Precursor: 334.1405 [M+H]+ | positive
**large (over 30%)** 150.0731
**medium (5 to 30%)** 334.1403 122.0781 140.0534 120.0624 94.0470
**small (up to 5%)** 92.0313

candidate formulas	C11H22F3N3O3S (-0.5 ppm), C10H25Cl2N5O3 (-0.7 ppm), C14H21F2N3O2S (+2.9 ppm), C9H19F4N7S (-8.0 ppm); 53 CHNOPSFCl formulas within 10 ppm
formula	C14H21F2N3O2S
fragments	150.0731 C6H10F2NO+; 140.0534 C7H10NS+; 122.0781 C5H10F2N+; 120.0624 C5H8F2N+; 94.0470 C3H6F2N+
smiles	CCC(NC(=O)C1COCCN1CC(F)F)c1nc(C)cs1
name	4-(2,2-difluoroethyl)-N-[1-(4-methyl-1,3-thiazol-2-yl)propyl]morpholine-3-carboxamide
instrument	Bruker timsTOF Pro 2
collision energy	20/40/60 eV combined
